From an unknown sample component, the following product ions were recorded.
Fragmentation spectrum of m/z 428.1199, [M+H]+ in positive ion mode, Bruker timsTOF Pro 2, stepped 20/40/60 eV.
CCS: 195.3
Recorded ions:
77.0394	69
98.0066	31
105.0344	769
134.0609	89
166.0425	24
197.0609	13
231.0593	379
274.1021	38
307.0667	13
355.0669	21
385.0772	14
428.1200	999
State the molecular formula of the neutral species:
C22H22ClN3O2S
Q: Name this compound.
N-[(4-{[2-(2-chlorophenyl)morpholin-4-yl]methyl}-1,3-thiazol-2-yl)methyl]benzamide
Structure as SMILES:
O=C(NCc1nc(CN2CCOC(c3ccccc3Cl)C2)cs1)c1ccccc1
